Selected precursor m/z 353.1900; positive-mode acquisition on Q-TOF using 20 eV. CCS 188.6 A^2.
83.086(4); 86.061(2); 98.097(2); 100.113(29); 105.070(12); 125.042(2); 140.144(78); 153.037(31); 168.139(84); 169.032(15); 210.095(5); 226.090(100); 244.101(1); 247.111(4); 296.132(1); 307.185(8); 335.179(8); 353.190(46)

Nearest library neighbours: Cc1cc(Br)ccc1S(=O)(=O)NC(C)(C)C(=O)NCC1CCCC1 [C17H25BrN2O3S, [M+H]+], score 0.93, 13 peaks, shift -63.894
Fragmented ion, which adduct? [M+H]+
Possible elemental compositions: C16H22F2N6O (+1.2 ppm), C18H28N2O3S (+1.9 ppm), C13H29ClN6OS (+4.3 ppm), C18H28F4S (-5.9 ppm), C23H28OS (-9.5 ppm); 46 CHNOPSFCl formulas within 10 ppm
Which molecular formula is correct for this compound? C18H28N2O3S
Deduced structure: Cc1ccc(C)c(S(=O)(=O)NC(C)(C)C(=O)NCC2CCCC2)c1
